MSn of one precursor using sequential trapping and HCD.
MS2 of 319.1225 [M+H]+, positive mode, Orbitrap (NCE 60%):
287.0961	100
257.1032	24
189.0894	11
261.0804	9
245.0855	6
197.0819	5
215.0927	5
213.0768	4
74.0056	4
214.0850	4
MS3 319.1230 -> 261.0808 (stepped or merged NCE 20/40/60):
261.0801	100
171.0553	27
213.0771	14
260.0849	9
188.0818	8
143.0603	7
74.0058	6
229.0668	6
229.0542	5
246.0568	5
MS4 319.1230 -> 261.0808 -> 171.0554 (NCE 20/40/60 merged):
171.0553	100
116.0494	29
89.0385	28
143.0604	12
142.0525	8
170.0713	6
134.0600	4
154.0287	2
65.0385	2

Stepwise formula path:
C15H19N4O2S+ -(C3H6O)-> C12H13N4OS+
{"formula": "C15H18N4O2S", "smiles": "Cc1cnc(SC)nc1Nc1cc(NC(C)=O)ccc1OC"}
